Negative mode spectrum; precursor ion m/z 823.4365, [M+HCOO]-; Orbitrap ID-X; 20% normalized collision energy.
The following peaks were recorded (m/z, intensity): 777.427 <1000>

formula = C40H58N8O8
fragments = 777.427 C40H57N8O8-
smiles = CCC(C)C1NC(=O)C2CCCN2C(=O)C2CCCN2C(=O)C2CCCN2C(=O)C(CC(C)C)NC(=O)CNC(=O)CNC(=O)C(Cc2ccccc2)NC1=O
name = Heterophyllin B
